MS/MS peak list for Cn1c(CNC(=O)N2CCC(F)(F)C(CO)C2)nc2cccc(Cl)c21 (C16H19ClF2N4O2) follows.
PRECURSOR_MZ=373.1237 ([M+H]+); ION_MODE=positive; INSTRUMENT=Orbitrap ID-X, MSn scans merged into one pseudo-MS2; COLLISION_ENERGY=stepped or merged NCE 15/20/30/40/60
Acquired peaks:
TALL [> 30 %] at m/z 179.037, 222.043.
MEDIUM [5–30 %] at m/z 89.039, 116.049, 137.003, 143.060, 144.068, 152.088, 373.123.
SHORT [≤ 5 %] at m/z 42.034, 63.023, 75.023, 90.034, 99.000, 102.034, 117.057, 126.010, 134.060, 142.053, 164.014.
